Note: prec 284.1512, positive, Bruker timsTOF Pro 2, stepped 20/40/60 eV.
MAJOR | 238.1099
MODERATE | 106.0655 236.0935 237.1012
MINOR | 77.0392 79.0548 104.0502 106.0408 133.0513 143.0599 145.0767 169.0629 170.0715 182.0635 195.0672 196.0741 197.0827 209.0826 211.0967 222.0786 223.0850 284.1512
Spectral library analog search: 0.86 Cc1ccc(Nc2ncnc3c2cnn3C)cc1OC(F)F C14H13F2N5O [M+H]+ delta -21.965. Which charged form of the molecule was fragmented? [M+H]+. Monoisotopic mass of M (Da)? 283.1433. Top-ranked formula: C15H17N5O. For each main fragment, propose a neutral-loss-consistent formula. 238.1099 C13H12N5+, 236.0935 C13H10N5+, 222.0786 C12H8N5+, 106.0655 C7H8N+, 77.0392 C6H5+. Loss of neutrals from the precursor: C2H6O (ethanol) to 238.1099. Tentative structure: CCOCc1cccc(Nc2ncnc3c2ncn3C)c1. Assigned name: N-[3-(ethoxymethyl)phenyl]-9-methyl-9H-purin-6-amine.
